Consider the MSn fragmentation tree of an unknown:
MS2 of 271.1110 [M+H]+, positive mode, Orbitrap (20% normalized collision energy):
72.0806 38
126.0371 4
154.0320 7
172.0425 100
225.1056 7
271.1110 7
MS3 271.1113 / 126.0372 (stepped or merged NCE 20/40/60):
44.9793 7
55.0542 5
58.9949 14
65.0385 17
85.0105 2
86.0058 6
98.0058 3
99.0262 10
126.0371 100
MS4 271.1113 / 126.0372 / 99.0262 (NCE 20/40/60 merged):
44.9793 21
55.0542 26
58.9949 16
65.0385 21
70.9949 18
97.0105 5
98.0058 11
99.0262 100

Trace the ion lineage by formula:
C12H19N2O3S+, minus C6H11NO3 gives C6H8NS+, minus CHN gives C5H7S+
Q: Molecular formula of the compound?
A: C12H18N2O3S
Q: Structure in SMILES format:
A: CCCN(CC(=O)O)C(=O)c1ncsc1C(C)C
